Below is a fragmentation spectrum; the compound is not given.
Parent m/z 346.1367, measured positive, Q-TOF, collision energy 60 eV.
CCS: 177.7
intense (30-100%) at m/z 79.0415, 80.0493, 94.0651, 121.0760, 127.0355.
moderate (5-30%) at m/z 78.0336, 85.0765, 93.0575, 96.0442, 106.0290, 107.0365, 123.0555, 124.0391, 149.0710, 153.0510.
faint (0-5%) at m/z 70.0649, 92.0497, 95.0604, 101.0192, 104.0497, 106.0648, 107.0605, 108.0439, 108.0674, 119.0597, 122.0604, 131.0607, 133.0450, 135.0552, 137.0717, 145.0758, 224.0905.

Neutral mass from [M+H]+: 346.1367 - 1.0073 = 345.1294 Da.
Taking C18H17F2N3O2 from the 66 candidates at 10 ppm (+1.6 ppm error, RDBE 11).
Product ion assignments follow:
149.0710 C8H9N2O+, loss of C10H9F2NO
127.0355 C7H5F2+, loss of C11H13N3O2
121.0760 C7H9N2+, loss of C11H9F2NO2
106.0290 C6H4NO+, loss of C12H14F2N2O
94.0651 C6H8N+, loss of C12H10F2N2O2
93.0575 C6H7N+, loss of C12H11F2N2O2
80.0493 C5H6N+, loss of C13H12F2N2O2
79.0415 C5H5N+, loss of C13H13F2N2O2
78.0336 C5H4N+, loss of C13H14F2N2O2
Annotation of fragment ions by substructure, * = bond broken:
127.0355 *Cc1ccc(F)cc1F
106.0290 *C(=O)c1ccncc1
80.0493 *c1ccncc1
79.0415 *c1ccncc1
On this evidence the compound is 2-(2,4-difluorophenyl)-1-[4-(pyridine-4-carbonyl)piperazin-1-yl]ethan-1-one (C18H17F2N3O2), SMILES O=C(Cc1ccc(F)cc1F)N1CCN(C(=O)c2ccncc2)CC1.
